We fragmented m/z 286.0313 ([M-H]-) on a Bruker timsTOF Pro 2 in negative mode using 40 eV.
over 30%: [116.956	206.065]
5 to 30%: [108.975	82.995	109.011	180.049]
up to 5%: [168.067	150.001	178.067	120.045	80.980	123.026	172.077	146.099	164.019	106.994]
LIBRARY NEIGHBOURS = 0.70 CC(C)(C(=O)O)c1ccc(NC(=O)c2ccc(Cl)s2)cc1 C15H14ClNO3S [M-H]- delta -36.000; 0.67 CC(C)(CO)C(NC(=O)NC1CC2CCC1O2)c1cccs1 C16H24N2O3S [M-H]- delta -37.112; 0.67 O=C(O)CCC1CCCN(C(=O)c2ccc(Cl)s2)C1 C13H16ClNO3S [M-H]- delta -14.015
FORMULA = C12H14ClNO3S
FRAGMENTS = 206.065 C11H12NOS-; 180.049 C9H10NOS-; 116.956 C4H2ClS-; 108.975 C5HOS-; 82.995 C4H3S-
RDBE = 6
SMILES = CC1CCC(C(=O)O)N(C(=O)c2sccc2Cl)C1
